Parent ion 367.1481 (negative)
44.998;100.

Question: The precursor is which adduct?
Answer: [M+HCOO]-
Question: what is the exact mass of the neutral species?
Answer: 322.1493
Question: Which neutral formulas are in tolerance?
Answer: C17H20F2N2O2 (+1.9 ppm), C11H22N4O7 (+3.3 ppm), C7H21F3N8OS (-3.8 ppm), C9H19FN8O4 (-4.4 ppm); 20 CHNOPSFCl formulas within 5 ppm
Question: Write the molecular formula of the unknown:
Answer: C17H20F2N2O2
Question: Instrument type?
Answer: Orbitrap ID-X
Question: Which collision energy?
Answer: NCE 60%
